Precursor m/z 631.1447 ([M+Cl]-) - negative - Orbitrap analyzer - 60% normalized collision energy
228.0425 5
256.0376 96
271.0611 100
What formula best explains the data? C27H32O15. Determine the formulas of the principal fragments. 271.0611 C15H11O5-; 256.0376 C14H8O5-; 228.0425 C13H8O4-. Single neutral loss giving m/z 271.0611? C12H21ClO10. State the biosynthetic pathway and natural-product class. Polyketides; Xanthones; Methyl xanthones. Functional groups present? phenol, alcohol, methoxy, glycoside, benzene ring. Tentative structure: COc1cc(OC2OC(COC3OC(CO)C(O)C(O)C3O)C(O)C(O)C2O)c2c(c1)cc(O)c1c(=O)cc(C)oc12. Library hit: Isorubrofusarin-6-O-|A-gentiobioside. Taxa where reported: Senna tora, Senna obtusifolia.
